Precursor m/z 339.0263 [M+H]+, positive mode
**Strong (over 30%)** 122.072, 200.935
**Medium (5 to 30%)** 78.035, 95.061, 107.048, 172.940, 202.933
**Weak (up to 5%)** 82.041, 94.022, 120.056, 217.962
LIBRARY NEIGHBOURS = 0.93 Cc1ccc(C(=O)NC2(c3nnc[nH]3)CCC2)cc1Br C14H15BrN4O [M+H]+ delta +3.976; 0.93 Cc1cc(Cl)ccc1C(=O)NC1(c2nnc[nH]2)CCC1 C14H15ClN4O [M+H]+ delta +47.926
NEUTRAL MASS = 338.0179
FORMULA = C13H12BrFN4O
SMILES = O=C(NC1(c2nnc[nH]2)CCC1)c1ccc(F)cc1Br
INSTRUMENT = Bruker timsTOF Pro 2
COLLISION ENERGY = 40 eV
